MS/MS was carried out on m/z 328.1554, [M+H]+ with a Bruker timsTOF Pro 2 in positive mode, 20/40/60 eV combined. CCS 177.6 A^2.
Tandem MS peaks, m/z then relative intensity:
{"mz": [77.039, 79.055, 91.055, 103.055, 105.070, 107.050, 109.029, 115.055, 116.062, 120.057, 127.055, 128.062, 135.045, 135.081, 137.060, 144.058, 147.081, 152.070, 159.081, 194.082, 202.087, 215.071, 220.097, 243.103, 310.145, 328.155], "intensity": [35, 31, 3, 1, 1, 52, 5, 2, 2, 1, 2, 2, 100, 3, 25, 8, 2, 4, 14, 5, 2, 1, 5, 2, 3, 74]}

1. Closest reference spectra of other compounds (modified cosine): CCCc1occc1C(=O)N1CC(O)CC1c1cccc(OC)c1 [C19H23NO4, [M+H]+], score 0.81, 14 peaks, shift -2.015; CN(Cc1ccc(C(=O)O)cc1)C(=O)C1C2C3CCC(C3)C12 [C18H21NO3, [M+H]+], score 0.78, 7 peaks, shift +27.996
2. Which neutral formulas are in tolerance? C20H17N5 (-0.8 ppm), C9H22FN7O3S (-2.3 ppm), C19H21NO4 (+3.3 ppm), C11H25N3O6S (+5.2 ppm), C12H26FN3O2S2 (+9.4 ppm); 39 CHNOPSFCl formulas within 10 ppm
3. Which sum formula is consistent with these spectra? C19H21NO4
4. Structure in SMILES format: COc1cccc(C2CC(O)CN2C(=O)c2ccoc2C2CC2)c1
